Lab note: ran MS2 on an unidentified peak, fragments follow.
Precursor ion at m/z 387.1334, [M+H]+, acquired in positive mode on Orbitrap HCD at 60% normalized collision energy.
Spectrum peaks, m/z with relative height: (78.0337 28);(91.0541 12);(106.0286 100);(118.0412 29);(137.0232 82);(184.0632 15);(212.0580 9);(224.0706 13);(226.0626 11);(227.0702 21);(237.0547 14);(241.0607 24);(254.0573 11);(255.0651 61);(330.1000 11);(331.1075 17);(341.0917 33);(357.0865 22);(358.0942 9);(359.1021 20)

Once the [M+H]+ adduct is accounted for, M = 387.1334 - 1.0073 = 386.1261 Da.
With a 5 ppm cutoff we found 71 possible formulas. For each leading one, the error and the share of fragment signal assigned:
C11H18F4N8OS +0.2 ppm, 96%
C13H16F2N8O4 -0.3 ppm, 95%
C21H20F2N2OS -0.8 ppm, 96%
C23H18N2O4 -1.4 ppm, 100%
C14H20FN6O4P -1.7 ppm, 100%
Equal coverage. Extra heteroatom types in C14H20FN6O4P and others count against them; C23H18N2O4 stands (-1.4 ppm, RDBE 16).
Going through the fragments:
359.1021 C21H15N2O4+, loss of ethylene (C2H4)
357.0865 C21H13N2O4+, loss of C2H6
341.0917 C21H13N2O3+, loss of ethanol (C2H6O)
331.1075 C20H15N2O3+, loss of C3H4O
118.0412 C8H6O+, loss of C15H13N2O3
106.0286 C6H4NO+, loss of C17H15NO3
78.0337 C5H4N+, loss of C18H15NO4
Our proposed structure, c1(-c2cc(=O)c3ccc(NC(=O)c4ccncc4)cc3o2)ccccc1OCC, matches the formula C23H18N2O4.
